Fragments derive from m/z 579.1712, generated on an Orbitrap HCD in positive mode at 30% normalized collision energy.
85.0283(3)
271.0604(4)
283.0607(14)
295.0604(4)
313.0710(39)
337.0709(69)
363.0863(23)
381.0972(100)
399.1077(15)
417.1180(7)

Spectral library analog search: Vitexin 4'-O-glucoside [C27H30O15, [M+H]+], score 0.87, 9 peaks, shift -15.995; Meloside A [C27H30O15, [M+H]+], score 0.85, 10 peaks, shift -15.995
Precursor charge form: [M+H]+
Formula: C27H30O14
Deduce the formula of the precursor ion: C27H31O14+
Main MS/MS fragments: 381.0972 C21H17O7+, 337.0709 C19H13O6+, 313.0710 C17H13O6+
Hydrogen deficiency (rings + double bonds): 13
Chemotaxonomic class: Flavonoid glycosides
Please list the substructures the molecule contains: phenol, alcohol, glycoside, benzene ring
2D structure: CC1OC(Oc2cc(O)c3c(=O)cc(-c4ccc(O)cc4)oc3c2C2OC(CO)C(O)C(O)C2O)C(O)C(O)C1O
